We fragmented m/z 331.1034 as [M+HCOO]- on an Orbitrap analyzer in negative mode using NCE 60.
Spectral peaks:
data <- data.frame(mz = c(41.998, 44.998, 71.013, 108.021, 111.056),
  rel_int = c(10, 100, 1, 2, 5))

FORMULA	C13H18O7
FRAGMENTS	44.998 CHO2-
NP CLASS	Shikimates and Phenylpropanoids / Phenylpropanoids (C6-C3)
GROUPS	alcohol; methoxy; glycoside; benzene ring
SMILES	COc1ccc(OC2OC(CO)C(O)C(O)C2O)cc1
NAME	Methylarbutin
REPORTED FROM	Arctostaphylos uva-ursi
